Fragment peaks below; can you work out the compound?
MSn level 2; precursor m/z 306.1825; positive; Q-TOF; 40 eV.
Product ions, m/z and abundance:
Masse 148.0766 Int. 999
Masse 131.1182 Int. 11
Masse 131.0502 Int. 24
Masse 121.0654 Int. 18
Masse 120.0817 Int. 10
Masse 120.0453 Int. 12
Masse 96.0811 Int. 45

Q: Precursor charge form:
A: [M+H]+
Q: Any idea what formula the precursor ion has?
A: C16H24N3O3+
Q: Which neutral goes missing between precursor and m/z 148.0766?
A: C7H14N2O2
Q: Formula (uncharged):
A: C16H23N3O3
Q: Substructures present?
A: amide, alcohol, primary amine, secondary amine, benzene ring, piperidine
Q: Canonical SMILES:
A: NCC1(O)CCN(C(=O)C2NCCOc3ccccc32)CC1
